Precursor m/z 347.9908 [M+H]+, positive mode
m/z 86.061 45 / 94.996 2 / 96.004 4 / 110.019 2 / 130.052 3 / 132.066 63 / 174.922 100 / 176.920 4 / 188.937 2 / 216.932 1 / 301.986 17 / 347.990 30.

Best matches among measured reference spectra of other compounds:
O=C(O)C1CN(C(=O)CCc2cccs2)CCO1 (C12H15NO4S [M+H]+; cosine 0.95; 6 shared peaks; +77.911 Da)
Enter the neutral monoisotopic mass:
346.9827
State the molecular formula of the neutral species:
C12H14BrNO4S
Q: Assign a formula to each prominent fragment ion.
301.986 C11H13BrNO2S+; 174.922 C5H4BrS+; 132.066 C5H10NO3+; 96.004 C5H4S+; 86.061 C4H8NO+
What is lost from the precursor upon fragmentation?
CH2O2 (formic acid (or H2O + CO)) to 301.986
Functional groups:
carboxylic acid; amide; morpholine; thiophene; aryl bromide
Proper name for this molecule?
4-[3-(4-bromothiophen-2-yl)propanoyl]morpholine-2-carboxylic acid
Translate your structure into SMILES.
O=C(O)C1CN(C(=O)CCc2cc(Br)cs2)CCO1
Which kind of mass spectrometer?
Bruker timsTOF Pro 2
Which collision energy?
stepped 20/40/60 eV
Collision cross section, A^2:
167.5
